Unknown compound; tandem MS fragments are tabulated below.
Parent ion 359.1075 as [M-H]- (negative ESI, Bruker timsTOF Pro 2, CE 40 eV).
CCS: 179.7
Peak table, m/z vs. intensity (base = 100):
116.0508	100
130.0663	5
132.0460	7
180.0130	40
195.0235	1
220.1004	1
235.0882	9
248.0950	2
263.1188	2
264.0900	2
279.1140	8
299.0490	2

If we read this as [M-H]-, the neutral should be 359.1075 + 1.0073 = 360.1148 Da.
Formula: C18H20N2O4S, +1.1 ppm, RDBE 10 (one of 106 candidates at 10 ppm).
My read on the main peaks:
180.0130 C8H6NO2S-, loss of C10H13NO2
132.0460 C8H6NO-, loss of C10H13NO3S
130.0663 C9H8N-, loss of C9H11NO4S
116.0508 C8H6N-, loss of C10H13NO4S
Matched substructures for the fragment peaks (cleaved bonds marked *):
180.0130 *S(=O)(=O)c1cccc(C)c1C#N
132.0460 *NC(*)c1cccc(OC)c1
116.0508 *c1cccc(C)c1C#N
All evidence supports C18H20N2O4S with the connectivity COCC(NS(=O)(=O)c1cccc(C)c1C#N)c1cccc(OC)c1.
